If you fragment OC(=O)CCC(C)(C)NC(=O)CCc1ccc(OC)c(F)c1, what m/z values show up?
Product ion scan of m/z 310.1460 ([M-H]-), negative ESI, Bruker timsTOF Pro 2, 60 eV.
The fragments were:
89.0392	39
96.0451	38
110.0177	75
112.0770	25
117.0344	28
130.0870	25
135.0250	56
136.0330	27
137.0412	999
Ion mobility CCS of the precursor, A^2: 169.7
